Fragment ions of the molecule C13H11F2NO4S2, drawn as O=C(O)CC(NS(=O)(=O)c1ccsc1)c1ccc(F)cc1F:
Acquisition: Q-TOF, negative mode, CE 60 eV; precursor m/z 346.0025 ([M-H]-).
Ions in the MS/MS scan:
161.969(100) C4H4NO2S2-
146.958(4) C4H3O2S2-
137.040(5)
114.002(2)
98.006(15)
96.998(26)
82.995(17)
78.973(5) HNO2S-
77.965(65) NO2S-
Collision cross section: 178.7
